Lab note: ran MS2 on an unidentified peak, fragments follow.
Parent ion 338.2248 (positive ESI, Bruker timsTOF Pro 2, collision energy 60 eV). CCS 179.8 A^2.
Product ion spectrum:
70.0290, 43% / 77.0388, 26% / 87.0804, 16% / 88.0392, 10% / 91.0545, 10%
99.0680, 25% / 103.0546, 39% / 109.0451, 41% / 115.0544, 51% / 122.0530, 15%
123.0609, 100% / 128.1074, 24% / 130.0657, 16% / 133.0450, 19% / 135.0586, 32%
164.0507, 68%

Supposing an [M+H]+ ion, M works out to 338.2248 - 1.0073 = 337.2175 Da.
10 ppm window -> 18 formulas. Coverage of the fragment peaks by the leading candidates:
C19H32NO2P +1.4 ppm, 49%
C18H28FN3O2 +2.9 ppm, 94%
C18H31N3OS -3.7 ppm, 53%
C21H27N3O +6.3 ppm, 60%
C23H28FN -9.1 ppm, 72%
Unlike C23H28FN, C18H28FN3O2 can explain m/z 70.0290, namely as C3H4NO+.
C18H28FN3O2 (+2.9 ppm, RDBE 6) gives the best fit to the product ions.
Main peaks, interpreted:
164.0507 C9H7FNO+, loss of C9H22N2O
128.1074 C7H14NO+, loss of C11H15FN2O
123.0609 C8H8F+, loss of C10H21N3O2
115.0544 C9H7+, loss of C9H22FN3O2
109.0451 C7H6F+, loss of C11H23N3O2; fluorobenzyl
103.0546 C8H7+, loss of C10H22FN3O2
99.0680 C5H9NO+, loss of C13H20FN2O
77.0388 C6H5+, loss of C12H24FN3O2; phenyl
70.0290 C3H4NO+, loss of C15H25FN2O
Substructure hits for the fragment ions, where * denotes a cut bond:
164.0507 *Cc1cc(CNC(*)=O)ccc1F
128.1074 *N1CCOC(C)(CC)C1
123.0609 *Cc1ccc(F)c(C*)c1
99.0680 *N1CCOC(*)(C)C1
Output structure CCC1(C)CN(C(=O)NCc2ccc(F)c(CN(C)C)c2)CCO1, formula C18H28FN3O2.
